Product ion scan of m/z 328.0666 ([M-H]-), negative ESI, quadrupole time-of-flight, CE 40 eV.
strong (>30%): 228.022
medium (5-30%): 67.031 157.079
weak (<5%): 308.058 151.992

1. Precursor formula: C17H12ClFN3O-
2. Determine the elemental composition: C17H13ClFN3O
3. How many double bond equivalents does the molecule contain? 12
4. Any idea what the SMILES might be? c1(C(=O)Nc2ccc(Cl)cc2F)ccc(Cn2cccn2)cc1
5. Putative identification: N-(4-chloro-2-fluorophenyl)-4-[(1H-pyrazol-1-yl)methyl]benzamide
